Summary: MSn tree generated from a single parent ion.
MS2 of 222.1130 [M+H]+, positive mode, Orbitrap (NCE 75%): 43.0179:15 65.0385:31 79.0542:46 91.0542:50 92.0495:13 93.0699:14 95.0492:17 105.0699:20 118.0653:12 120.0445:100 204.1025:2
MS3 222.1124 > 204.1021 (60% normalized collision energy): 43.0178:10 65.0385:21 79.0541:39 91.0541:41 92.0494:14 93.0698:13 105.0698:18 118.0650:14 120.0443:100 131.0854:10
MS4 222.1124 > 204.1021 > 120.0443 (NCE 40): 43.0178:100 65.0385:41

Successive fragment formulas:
C12H16NO3+ -(H2O)-> C12H14NO2+ -(C5H8O)-> C7H6NO+
- What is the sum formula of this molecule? C12H15NO3
- Resolved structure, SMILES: CC1(C)CCc2[nH]c(=O)c(C(=O)O)cc2C1
